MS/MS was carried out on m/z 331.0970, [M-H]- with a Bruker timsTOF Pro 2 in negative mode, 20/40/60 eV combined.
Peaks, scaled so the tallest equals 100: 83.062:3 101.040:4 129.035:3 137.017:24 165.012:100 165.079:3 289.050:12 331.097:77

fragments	289.050 C13H10ClN4O2-, 165.012 C9H6ClO-, 137.017 C8H6Cl-, 129.035 C9H5O-, 101.040 C8H5-
neutral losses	C3H6 (propene) to 289.050
formula	C16H17ClN4O2
groups	amide, benzene ring, furan, aryl chloride
smiles	Cc1c(C(=O)NCc2nncn2C(C)C)oc2ccc(Cl)cc12
